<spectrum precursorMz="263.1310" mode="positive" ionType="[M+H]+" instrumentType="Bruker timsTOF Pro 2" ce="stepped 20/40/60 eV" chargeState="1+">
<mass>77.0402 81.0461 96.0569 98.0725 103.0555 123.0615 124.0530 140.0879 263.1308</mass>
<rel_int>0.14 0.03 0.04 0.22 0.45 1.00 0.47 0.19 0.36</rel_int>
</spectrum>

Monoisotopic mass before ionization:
262.1230
Which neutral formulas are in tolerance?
C15H19ClN2 (+0.2 ppm), C10H16F2N4O2 (-1.6 ppm), C13H15FN4O (+2.8 ppm), C8H15F5N4 (+7.8 ppm); 15 CHNOPSFCl formulas within 10 ppm
From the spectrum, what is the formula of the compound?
C13H15FN4O
Elemental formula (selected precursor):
C13H16FN4O+
Q: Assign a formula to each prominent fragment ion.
124.0530 C5H6N3O+; 123.0615 C8H8F+; 98.0725 C4H8N3+
How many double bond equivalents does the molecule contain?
8
Give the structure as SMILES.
Cc1cc(NC(=O)NCCc2ccc(F)cc2)[nH]n1
